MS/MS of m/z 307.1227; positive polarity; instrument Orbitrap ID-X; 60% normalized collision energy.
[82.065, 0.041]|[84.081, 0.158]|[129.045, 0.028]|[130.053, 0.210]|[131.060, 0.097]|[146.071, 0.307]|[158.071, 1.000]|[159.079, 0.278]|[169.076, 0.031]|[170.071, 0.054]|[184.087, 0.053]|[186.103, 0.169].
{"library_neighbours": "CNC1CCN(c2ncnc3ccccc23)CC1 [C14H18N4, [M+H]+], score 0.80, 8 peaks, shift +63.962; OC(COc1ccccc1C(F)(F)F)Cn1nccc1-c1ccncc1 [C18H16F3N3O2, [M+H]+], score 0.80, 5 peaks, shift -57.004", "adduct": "[M+H]+", "formula": "C14H18N4O2S", "precursor_ion": "C14H19N4O2S+", "fragments": "159.079 C9H9N3+, 158.071 C9H8N3+, 146.071 C8H8N3+", "smiles": "O=S(C)(=O)N1CCC(CNc2ncnc3ccccc23)C1"}
